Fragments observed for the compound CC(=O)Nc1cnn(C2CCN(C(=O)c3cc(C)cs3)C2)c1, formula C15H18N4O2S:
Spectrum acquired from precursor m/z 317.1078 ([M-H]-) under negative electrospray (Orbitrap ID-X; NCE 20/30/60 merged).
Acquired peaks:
317.1072 100 C15H17N4O2S-
137.0716 5 C7H9N2O-
124.0509 45 C5H6N3O-
123.0432 10 C5H5N3O-
108.0197 28 C4H2N3O-
95.0608 8 C5H7N2-
93.0452 5 C5H5N2-
44.9977 14
